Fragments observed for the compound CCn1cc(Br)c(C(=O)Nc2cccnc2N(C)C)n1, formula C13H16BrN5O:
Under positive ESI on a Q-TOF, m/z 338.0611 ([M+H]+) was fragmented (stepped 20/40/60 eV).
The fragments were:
MAJOR [>30%]: 200.9664 [C6H6BrN2O+] 172.9348 [C4H2BrN2O+] 338.0621 [C13H17BrN5O+] | MODERATE [5-30%]: 320.0517 [C13H15BrN5+] 136.0874 [C7H10N3+] 305.0283 [C12H12BrN5+] | MINOR [<5%]: 116.9339 158.9559 [C4H4BrN2+] 186.9873 66.0108 146.0721 [C8H8N3+]
